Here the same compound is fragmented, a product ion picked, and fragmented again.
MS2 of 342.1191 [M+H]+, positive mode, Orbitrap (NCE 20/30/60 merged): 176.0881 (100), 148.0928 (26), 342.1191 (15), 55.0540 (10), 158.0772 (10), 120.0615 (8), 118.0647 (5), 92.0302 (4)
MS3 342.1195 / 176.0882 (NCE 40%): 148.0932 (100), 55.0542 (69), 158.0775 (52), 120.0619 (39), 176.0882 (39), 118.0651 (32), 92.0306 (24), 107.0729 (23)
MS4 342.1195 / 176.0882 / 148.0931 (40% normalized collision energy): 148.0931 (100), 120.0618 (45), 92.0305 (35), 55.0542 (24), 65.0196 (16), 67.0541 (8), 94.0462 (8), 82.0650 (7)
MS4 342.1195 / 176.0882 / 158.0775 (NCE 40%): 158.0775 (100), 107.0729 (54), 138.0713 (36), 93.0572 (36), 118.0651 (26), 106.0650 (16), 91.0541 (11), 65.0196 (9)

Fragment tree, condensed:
C14H18F2N5OS+, minus C6H6N4S gives C8H12F2NO+, minus CO gives C7H12F2N+
C14H18F2N5OS+, minus C6H6N4S gives C8H12F2NO+, minus H2O gives C8H10F2N+
1. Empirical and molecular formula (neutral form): C14H17F2N5OS
2. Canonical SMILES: O=C(Nc1cn[nH]c1-c1nccs1)C1CCN(CC(F)F)CC1
